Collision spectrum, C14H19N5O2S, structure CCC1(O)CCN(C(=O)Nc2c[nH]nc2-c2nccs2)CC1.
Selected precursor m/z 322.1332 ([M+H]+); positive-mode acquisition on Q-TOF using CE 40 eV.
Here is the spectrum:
```
70.0654; 3
111.0013; 3
112.1124; 16
137.0172; 14
165.0209; 3
193.0181; 100
195.0141; 5
```
Ion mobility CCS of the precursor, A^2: 175.8
